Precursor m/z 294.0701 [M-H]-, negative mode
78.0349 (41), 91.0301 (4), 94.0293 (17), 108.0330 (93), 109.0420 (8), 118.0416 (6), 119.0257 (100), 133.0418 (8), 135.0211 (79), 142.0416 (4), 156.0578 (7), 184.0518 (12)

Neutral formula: C13H11F2N3O3. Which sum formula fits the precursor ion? C13H10F2N3O3-. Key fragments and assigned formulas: 184.0518 C10H6N3O-, 108.0330 C5H4N2O-, 94.0293 C5H4NO-, 91.0301 C5H3N2-, 78.0349 C5H4N-. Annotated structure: O=C(Nc1cccnc1OCC(F)F)c1ncccc1O. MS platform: Bruker timsTOF Pro 2. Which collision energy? 60 eV. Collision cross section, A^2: 160.5.
